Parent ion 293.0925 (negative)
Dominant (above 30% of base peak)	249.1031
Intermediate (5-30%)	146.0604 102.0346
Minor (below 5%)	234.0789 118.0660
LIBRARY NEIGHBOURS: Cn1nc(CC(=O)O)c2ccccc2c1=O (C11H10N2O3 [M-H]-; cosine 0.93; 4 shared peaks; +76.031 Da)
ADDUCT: [M-H]-
CANDIDATE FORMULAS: C17H14N2O3 (-2.3 ppm), C15H19O4P (-7.9 ppm), C18H12F2N2 (+9.9 ppm); 38 CHNOPSFCl formulas within 10 ppm
FORMULA: C17H14N2O3
FRAGMENTS: 249.1031 C16H13N2O-, 146.0604 C9H8NO-, 102.0346 C7H4N-
NEUTRAL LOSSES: CO2 (carbon dioxide) to 249.1031
SMILES: CC(NC(=O)c1cccc(C#N)c1)(C(=O)O)c1ccccc1
INSTRUMENT: Bruker timsTOF Pro 2
COLLISION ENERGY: 20 eV
CCS: 260.1
